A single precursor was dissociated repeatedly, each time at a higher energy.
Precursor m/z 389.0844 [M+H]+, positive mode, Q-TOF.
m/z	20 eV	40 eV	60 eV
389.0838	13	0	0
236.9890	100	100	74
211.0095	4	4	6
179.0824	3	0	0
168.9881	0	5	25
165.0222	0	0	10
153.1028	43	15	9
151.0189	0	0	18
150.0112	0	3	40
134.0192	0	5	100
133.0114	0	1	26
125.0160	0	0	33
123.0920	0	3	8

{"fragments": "236.9890 C10H6ClN2OS+; 153.1028 C8H13N2O+; 125.0160 C7H6Cl+", "formula": "C18H17ClN4O2S", "smiles": "Cn1nccc1C1OCCC1C(=O)Nc1ncc(-c2ccc(Cl)cc2)s1", "name": "(2R,3R)-N-[5-(4-chlorophenyl)-1,3-thiazol-2-yl]-2-(1-methyl-1H-pyrazol-5-yl)oxolane-3-carboxamide"}
